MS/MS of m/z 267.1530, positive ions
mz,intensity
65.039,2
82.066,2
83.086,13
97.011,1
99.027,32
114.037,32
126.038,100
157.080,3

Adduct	[M+H]+
Formula	C14H22N2OS
Name	2-cyclopentyl-N-[(5-ethyl-1,3-thiazol-2-yl)methyl]-N-methylacetamide
Smiles	CCc1cnc(CN(C)C(=O)CC2CCCC2)s1
Instrument	Bruker timsTOF Pro 2
Collision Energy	40 eV
Ccs	166.5
